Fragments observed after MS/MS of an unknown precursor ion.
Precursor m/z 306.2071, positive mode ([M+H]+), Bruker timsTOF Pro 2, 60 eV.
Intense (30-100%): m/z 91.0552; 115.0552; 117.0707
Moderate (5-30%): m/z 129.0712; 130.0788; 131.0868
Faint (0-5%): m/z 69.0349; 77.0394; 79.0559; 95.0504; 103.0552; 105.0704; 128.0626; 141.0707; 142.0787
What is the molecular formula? C18H27NO3
Structure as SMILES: CC1OCCC1C(=O)NCC(C)(Cc1ccccc1)C(C)O
